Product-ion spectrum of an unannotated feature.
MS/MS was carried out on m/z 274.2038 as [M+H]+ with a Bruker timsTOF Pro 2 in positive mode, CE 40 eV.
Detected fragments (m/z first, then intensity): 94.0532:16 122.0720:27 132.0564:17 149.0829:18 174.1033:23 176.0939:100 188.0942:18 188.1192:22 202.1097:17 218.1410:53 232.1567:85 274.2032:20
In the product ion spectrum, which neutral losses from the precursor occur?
C3H6 (propene) to 232.1567; C4H8 (butene) to 218.1410
Q: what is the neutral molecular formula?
C15H23N5
Total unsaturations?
7
Inferred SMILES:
c1(Nc2cc(C)ncn2)cnn(CC(C)C)c1C(C)C
